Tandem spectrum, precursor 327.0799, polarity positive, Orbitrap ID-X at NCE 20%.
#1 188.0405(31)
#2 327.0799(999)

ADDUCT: [M+H]+
FORMULA: C17H14N2O3S
RDBE: 12
SMILES: Nc1nc(-c2ccc(Oc3ccccc3)cc2)c(CC(=O)O)s1
NAME: 2-(2-amino-4-(4-phenoxyphenyl)thiazol-5-yl)acetic acid
